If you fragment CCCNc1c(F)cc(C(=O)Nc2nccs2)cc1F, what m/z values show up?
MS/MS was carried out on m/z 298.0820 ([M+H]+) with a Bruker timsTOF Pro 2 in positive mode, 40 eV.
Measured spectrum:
 mass/charge           RA
=========================
    108.0251            4
    128.0311           26
    141.0390           12
    156.0265          100
    170.0786            7
    198.0730           87
